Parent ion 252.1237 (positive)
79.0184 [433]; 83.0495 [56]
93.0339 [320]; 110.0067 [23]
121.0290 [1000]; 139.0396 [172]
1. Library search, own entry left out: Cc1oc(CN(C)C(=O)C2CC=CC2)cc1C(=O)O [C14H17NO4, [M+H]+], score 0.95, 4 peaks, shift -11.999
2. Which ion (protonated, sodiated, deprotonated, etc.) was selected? [M+H]+
3. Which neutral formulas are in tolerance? C13H17NO4 (+2.7 ppm), C11H22FNS2 (-5.4 ppm), C11H14FN5O (-7.2 ppm), C14H18FNS (+8.1 ppm), C13H18ClN3 (-10.0 ppm); 10 CHNOPSFCl formulas within 10 ppm
4. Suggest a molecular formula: C13H17NO4
5. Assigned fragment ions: 121.0290 C7H5O2+, 93.0339 C6H5O+, 79.0184 C5H3O+
6. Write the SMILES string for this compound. Cc1oc(CN(C)C(=O)C2CC2C)cc1C(=O)O
7. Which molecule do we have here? 2-methyl-5-{[N-methyl-1-(2-methylcyclopropyl)formamido]methyl}furan-3-carboxylic acid
8. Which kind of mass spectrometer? Bruker timsTOF Pro 2
9. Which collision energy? 60 eV
